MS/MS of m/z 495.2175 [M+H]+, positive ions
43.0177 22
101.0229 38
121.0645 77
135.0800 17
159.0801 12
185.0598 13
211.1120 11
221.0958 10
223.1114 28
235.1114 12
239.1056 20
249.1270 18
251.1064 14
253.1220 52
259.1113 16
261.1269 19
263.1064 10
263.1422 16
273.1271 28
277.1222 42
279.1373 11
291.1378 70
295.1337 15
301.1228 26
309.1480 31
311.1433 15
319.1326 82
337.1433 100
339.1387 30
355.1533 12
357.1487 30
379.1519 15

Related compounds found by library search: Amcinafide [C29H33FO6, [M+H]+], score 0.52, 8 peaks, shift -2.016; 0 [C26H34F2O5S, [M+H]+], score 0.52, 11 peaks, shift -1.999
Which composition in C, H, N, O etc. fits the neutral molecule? C26H32F2O7
Major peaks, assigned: 253.1220 C17H17O2+, 121.0645 C8H9O+, 101.0229 C4H5O3+
Unsaturation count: 10
What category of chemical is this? Pregnane steroids
Connectivity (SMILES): CC(=O)OCC(=O)C12OC(C)(C)OC1CC1C3CC(F)C4=CC(=O)C=CC4(C)C3(F)C(O)CC12C
What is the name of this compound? fluocinonide
Which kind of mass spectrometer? Orbitrap ID-X
CE: NCE 20%
